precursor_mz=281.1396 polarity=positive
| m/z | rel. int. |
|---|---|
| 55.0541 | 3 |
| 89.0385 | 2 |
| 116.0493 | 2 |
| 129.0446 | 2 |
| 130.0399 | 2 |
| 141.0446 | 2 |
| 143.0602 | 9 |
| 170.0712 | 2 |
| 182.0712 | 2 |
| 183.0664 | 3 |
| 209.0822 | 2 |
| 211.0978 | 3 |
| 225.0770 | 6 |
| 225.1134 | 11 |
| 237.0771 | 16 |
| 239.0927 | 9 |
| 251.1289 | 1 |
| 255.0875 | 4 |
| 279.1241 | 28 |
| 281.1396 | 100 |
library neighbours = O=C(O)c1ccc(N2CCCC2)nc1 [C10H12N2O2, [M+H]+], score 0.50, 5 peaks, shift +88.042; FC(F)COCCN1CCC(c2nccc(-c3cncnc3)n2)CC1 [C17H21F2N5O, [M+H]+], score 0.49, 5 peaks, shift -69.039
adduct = [M+H]+
candidate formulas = C8H17F5N4O (+0.3 ppm), C16H16N4O (-0.3 ppm), C8H18ClFN8 (-1.3 ppm), C13H25FOS2 (-2.7 ppm), C11H16F4N4 (+4.3 ppm); 10 CHNOPSFCl formulas within 5 ppm
formula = C16H16N4O
smiles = Cc1nn2c(nc(N3CCCC3)c3ccccc32)c1C=O
instrument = Orbitrap ID-X, MSn scans merged into one pseudo-MS2
collision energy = stepped or merged NCE 20/40/60
